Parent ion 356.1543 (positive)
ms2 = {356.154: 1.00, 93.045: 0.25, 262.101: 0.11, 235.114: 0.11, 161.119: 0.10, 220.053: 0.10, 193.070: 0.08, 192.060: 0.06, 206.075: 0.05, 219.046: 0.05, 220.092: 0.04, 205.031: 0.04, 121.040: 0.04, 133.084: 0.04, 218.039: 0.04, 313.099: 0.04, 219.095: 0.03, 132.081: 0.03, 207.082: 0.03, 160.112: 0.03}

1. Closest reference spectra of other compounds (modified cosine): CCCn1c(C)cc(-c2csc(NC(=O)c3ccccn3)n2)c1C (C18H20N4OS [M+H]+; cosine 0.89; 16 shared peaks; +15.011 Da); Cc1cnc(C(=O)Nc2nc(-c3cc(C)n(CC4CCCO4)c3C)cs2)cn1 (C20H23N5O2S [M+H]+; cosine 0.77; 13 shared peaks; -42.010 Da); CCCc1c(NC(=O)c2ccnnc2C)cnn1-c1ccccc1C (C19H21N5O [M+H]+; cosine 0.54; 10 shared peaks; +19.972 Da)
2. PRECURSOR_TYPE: [M+H]+
3. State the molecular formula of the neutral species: C18H21N5OS
4. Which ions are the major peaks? 262.101 C13H16N3OS+, 220.092 C11H14N3S+, 220.053 C10H10N3OS+, 219.046 C10H9N3OS+, 206.075 C10H12N3S+, 192.060 C9H10N3S+, 121.040 C6H5N2O+, 93.045 C5H5N2+
5. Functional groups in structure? amide, thiazole
6. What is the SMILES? CCCn1c(C)cc(-c2csc(NC(=O)c3cnc(C)cn3)n2)c1C
7. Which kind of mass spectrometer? Bruker timsTOF Pro 2
8. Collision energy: 20/40/60 eV combined
9. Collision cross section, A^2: 191.2
